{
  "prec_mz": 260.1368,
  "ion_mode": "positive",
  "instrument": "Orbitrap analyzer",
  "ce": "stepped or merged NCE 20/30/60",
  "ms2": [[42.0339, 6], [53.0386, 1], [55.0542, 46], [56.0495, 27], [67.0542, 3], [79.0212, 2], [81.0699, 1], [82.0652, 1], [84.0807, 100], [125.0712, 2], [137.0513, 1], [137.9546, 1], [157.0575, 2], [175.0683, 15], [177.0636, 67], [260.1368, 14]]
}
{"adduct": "[M+H]+", "formula": "C12H16F3N3", "smiles": "CN(c1ccnc(C(F)(F)F)c1)C1CCNCC1"}
